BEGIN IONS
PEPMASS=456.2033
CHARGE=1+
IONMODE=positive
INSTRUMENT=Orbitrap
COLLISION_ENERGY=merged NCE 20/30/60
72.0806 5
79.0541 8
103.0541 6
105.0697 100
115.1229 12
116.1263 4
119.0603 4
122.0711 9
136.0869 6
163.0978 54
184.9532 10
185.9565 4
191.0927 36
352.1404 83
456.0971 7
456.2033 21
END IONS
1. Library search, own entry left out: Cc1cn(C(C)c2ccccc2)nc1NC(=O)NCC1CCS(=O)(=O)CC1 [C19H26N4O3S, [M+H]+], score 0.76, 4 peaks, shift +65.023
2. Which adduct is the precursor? [M+H]+
3. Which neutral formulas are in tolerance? C19H30F4N3O3P (-0.1 ppm), C17H27FN9O3P (+0.4 ppm), C26H25N5O3 (+0.6 ppm), C23H26FN5O4 (-1.9 ppm); 84 CHNOPSFCl formulas within 5 ppm
4. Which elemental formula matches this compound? C26H25N5O3
5. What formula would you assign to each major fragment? 352.1404 C18H18N5O3+, 105.0697 C8H9+, 103.0541 C8H7+, 79.0541 C6H7+
6. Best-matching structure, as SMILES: CC(c1ccccc1)n1c(C)c(C)n2c3c(=O)n(CC(=O)c4ccccc4)c(=O)n(C)c3nc12
